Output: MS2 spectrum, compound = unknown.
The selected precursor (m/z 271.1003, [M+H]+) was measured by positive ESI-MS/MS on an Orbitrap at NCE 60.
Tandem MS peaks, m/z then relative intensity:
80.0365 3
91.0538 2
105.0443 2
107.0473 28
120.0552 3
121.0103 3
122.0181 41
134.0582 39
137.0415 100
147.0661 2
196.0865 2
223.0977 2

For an [M+H]+ ion, the uncharged species has mass 271.1003 - 1.0073 = 270.0930 Da.
Within 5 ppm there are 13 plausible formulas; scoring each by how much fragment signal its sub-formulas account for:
C11H12F2N4O2 +0.7 ppm, 35%
C13H18O4S +1.6 ppm, 64%
C14H14N4S -3.3 ppm, 99%
C14H11FN4O +4.9 ppm, 36%
m/z 120.0552 unexplained by C13H18O4S; explained by C14H14N4S as C6H6N3+.
Highest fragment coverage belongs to C14H14N4S, which deviates by -3.3 ppm and has RDBE 10.
Fragment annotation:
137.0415 C8H9S+, loss of C6H6N4
134.0582 C6H6N4+, loss of C8H9S
122.0181 C7H6S+, loss of C7H9N4
121.0103 C7H5S+, loss of C7H10N4
Here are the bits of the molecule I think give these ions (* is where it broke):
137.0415 *Cc1ccc(SC)cc1
134.0582 *Nc1cnc2[nH]ncc2c1
122.0181 *c1ccc(SC)cc1
121.0103 *c1ccc(SC)cc1
The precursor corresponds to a C14H14N4S species with structure c1cc(SC)ccc1CNc1cnc2[nH]ncc2c1.
